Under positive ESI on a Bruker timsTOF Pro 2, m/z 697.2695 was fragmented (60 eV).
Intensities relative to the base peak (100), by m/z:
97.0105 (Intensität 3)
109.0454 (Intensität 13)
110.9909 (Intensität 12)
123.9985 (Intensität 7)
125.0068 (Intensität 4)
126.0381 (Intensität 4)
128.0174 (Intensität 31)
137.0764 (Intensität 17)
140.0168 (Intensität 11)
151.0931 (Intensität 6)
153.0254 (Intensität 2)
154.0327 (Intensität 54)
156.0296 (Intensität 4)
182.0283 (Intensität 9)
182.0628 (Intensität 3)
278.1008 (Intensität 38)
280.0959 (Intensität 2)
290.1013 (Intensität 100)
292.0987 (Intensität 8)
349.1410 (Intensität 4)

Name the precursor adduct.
[2M+H]+
Formula:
C18H21FN2O2S
Top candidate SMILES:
CC(=O)NCc1ccc(C(=O)NCC(C)(C)c2ccc(F)cc2)s1
